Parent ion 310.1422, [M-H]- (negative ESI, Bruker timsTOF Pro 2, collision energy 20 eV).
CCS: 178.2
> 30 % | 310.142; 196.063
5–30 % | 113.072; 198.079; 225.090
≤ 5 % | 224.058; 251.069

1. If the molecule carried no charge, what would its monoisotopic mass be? 311.1495
2. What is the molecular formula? C15H17N7O
3. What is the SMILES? CC(C)NC(=O)CNc1ccc2nnc(-c3ccccn3)n2n1
